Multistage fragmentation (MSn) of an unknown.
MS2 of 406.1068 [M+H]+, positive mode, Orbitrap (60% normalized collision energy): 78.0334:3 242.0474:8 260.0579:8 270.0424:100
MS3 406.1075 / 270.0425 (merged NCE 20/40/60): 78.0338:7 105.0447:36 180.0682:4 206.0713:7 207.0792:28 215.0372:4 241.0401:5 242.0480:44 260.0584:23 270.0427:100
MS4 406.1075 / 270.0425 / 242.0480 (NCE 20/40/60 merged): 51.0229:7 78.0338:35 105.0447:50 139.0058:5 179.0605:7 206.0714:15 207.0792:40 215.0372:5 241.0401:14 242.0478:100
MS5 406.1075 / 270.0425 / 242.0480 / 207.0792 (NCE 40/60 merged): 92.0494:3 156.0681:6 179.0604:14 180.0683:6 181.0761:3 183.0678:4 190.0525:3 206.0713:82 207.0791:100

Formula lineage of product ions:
C21H17ClN5O2+, minus C7H8N2O gives C14H9ClN3O+, minus CO gives C13H9ClN3+, minus Cl gives C13H9N3+
So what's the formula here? C21H16ClN5O2
What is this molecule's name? 4-{2-[(4-CHLOROPHENYL)AMINO]-1H-1,3-BENZODIAZOLE-5-CARBONYL}-N-METHYLPYRIDINE-2-CARBOXAMIDE
Proposed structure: CNC(=O)c1cc(C(=O)c2ccc3nc(Nc4ccc(Cl)cc4)[nH]c3c2)ccn1
